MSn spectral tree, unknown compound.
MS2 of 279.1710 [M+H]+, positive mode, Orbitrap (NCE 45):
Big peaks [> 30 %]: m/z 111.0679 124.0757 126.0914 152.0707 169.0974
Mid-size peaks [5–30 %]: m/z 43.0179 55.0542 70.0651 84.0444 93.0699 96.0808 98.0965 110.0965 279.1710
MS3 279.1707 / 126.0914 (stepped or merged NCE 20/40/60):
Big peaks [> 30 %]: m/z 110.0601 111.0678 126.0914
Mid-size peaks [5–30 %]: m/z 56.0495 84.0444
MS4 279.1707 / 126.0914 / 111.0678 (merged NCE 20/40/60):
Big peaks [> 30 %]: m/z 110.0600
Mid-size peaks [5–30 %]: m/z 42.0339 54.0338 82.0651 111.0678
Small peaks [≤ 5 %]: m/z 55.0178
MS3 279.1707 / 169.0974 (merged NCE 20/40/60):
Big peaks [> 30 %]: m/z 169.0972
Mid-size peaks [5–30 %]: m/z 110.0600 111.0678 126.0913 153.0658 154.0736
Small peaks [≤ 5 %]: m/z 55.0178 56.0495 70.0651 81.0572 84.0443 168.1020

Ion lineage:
C15H23N2O3+, minus C8H11NO2 gives C7H12NO+, minus CH3 gives C6H9NO+
C15H23N2O3+, minus C7H10O gives C8H13N2O2+
{"formula": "C15H22N2O3", "smiles": "Cc1nc(C(C)C)oc1C(=O)NC1CCOC1C1CC1"}
